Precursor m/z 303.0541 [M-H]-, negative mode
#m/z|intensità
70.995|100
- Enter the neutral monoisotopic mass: 304.0606
- Possible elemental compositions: C10H10F2N4O5 (-1.8 ppm), C11H11F3N4OS (+2.7 ppm), C8H19Cl2N4O2P (-2.9 ppm), C15H16Cl2F2 (+5.5 ppm), C21H8N2O (-7.5 ppm); 66 CHNOPSFCl formulas within 10 ppm
- Which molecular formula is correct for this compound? C11H11F3N4OS
- Tentative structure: Cc1nc(C(F)(F)F)sc1C(=O)NCc1ccnn1C
- MS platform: Bruker timsTOF Pro 2
- Energy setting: 60 eV
- Collision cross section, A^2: 163.1
